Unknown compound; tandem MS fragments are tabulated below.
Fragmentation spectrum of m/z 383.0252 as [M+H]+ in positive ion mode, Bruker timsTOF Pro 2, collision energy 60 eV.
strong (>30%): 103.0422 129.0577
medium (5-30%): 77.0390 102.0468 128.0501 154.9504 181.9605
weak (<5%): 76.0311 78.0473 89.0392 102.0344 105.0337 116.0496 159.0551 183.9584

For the [M+H]+ case the neutral comes to 383.0252 - 1.0073 = 382.0179 Da.
The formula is C16H11BrN6O (+0.4 ppm, RDBE 14).
Product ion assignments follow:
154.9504 C6H4Br+, loss of C10H8N6O
77.0390 C6H5+, loss of C10H7BrN6O; phenyl
76.0311 C6H4+, loss of C10H8BrN6O
Pieces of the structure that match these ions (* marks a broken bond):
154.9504 *c1ccc(Br)cc1
77.0390 *c1ccccc1
76.0311 *c1ccccc1
The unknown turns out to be 5-(4-bromophenyl)-2-[(5-phenyl-1,2,4-oxadiazol-3-yl)methyl]-2H-1,2,3,4-tetrazole; its formula is C16H11BrN6O and its SMILES is Brc1ccc(-c2nnn(Cc3noc(-c4ccccc4)n3)n2)cc1.
